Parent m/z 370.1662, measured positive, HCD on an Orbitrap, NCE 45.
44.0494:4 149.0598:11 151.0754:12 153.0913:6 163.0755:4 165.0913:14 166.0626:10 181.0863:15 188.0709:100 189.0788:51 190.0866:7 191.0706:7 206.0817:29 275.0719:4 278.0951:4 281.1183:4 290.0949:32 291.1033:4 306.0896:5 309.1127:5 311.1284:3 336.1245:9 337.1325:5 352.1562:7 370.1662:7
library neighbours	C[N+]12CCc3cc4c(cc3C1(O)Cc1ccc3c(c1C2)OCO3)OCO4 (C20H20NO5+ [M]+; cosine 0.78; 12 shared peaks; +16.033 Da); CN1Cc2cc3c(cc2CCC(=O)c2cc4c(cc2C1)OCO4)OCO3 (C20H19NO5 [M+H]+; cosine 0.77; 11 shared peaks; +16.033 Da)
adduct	[M+H]+
formula	C21H23NO5
smiles	COc1ccc2c(c1OC)CN(C)CCc1cc3c(cc1C(=O)C2)OCO3
name	Allocryptopine
main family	Papaveraceae
